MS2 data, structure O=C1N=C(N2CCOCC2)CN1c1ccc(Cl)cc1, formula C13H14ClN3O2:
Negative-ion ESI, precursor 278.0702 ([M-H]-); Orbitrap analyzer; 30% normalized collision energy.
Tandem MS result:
41.998(59) 43.019(2) 164.998(3) 193.017(4) 205.053(2) 208.004(7) 209.012(100) 234.043(17) 235.064(9) 248.059(13) 278.069(46)
